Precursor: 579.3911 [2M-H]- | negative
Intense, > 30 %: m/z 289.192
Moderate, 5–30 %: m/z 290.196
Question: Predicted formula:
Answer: C17H26N2O2
Question: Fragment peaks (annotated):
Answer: 289.192 C17H25N2O2-
Question: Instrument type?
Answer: Bruker timsTOF Pro 2
Question: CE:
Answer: 20 eV
Question: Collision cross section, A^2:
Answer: 241.9
